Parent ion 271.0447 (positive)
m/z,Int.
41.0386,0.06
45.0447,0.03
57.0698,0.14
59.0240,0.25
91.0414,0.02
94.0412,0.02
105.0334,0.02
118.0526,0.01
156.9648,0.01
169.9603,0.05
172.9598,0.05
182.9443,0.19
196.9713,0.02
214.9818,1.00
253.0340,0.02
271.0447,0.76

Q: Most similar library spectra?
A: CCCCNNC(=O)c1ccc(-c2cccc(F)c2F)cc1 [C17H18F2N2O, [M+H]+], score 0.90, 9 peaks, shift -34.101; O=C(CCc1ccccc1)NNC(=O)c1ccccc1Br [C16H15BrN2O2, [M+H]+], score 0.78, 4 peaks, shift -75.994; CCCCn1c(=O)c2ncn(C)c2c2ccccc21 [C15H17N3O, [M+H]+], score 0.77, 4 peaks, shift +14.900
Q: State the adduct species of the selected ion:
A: [M+H]+
Q: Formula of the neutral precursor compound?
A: C11H15BrN2O
Q: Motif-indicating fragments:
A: 57.0698 = butyl cation
Q: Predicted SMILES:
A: CCCCNNC(=O)c1ccc(Br)cc1
Q: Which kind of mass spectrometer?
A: Orbitrap ID-X
Q: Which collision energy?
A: NCE 20/30/60 merged
